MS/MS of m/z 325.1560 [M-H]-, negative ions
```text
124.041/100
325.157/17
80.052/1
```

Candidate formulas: C19H22N2O3 (+0.7 ppm), C13H27ClN2O5 (+7.4 ppm), C16H26N2O3S (-9.6 ppm); 41 CHNOPSFCl formulas within 10 ppm. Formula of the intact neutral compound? C19H22N2O3. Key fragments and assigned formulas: 124.041 C6H6NO2-. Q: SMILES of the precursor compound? Cc1cc(O)cc(=O)n1CCC(=O)NC1c2ccccc2CC1C. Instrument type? Bruker timsTOF Pro 2. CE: 20 eV. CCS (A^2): 181.7.
